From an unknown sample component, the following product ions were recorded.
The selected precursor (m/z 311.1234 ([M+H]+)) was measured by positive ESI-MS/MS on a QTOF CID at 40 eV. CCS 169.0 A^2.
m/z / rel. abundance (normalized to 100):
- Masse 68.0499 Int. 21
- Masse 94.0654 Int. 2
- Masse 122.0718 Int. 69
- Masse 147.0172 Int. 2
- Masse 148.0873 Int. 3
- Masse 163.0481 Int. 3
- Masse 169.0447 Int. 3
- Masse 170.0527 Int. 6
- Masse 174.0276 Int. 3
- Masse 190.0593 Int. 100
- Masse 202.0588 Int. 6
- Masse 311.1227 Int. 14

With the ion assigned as [M+H]+, the free molecule has mass 311.1234 - 1.0073 = 310.1161.
Formula: C13H13F3N6, +2.4 ppm, RDBE 9 (one of 47 candidates at 10 ppm).
Annotated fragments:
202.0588 C8H7F3N3+, loss of C5H7N3
190.0593 C7H7F3N3+, loss of C6H7N3
170.0527 C7H6F2N3+, loss of C6H8FN3
148.0873 C8H10N3+, loss of C5H4F3N3
122.0718 C6H8N3+, loss of C7H6F3N3
Identity: 2-{3-cyclopropyl-5H,6H,7H,8H-[1,2,4]triazolo[4,3-a]pyrazin-7-yl}-4-(trifluoromethyl)pyrimidine, C13H13F3N6, structure n1ccc(C(F)(F)F)nc1N1CCn2c(nnc2C2CC2)C1.
